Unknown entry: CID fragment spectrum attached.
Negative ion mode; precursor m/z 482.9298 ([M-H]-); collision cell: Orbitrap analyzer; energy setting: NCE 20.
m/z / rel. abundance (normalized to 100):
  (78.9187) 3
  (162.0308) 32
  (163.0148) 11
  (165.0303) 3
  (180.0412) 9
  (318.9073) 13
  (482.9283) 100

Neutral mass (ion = [M-H]-): 482.9298 + 1.0073 = 483.9371 Da.
Allowing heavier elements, C16H14Br2N4O4 fits at -2.3 ppm (RDBE 11).
Can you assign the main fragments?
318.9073 C9H9Br2N2O-, loss of C7H4N2O3
180.0412 C7H6N3O3-, loss of C9H7Br2NO
163.0148 C7H3N2O3-, loss of C9H10Br2N2O
162.0308 C7H4N3O2-, loss of C9H9Br2NO2
Fragment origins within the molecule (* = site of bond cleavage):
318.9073 *NC(=O)CNc1cc(Br)c(C)c(Br)c1
180.0412 *NN=Cc1cc([N+](=O)[O-])ccc1O
163.0148 *N=Cc1cc([N+](=O)[O-])ccc1O
162.0308 *NN=Cc1cc([N+](=O)[O-])ccc1*
Answer: L67; C16H14Br2N4O4; Cc1c(Br)cc(NCC(=O)NN=Cc2cc([N+](=O)[O-])ccc2O)cc1Br
